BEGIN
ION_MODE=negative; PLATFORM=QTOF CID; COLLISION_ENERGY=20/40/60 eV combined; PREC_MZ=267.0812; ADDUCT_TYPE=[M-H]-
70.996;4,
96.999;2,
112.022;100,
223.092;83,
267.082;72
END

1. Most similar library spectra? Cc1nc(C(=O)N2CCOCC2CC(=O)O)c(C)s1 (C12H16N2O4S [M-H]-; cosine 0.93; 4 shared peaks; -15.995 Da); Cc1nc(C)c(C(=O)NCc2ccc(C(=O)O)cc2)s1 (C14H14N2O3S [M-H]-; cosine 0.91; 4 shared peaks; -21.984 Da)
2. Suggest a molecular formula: C12H16N2O3S
3. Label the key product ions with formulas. 223.092 C11H15N2OS-; 112.022 C5H6NS-
4. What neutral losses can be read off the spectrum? CO2 (carbon dioxide) to 223.092
5. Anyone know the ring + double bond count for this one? 6
6. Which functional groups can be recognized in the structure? carboxylic acid; amide; piperidine; thiazole
7. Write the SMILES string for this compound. Cc1nc(C(=O)N2CCCC(C(=O)O)C2)c(C)s1
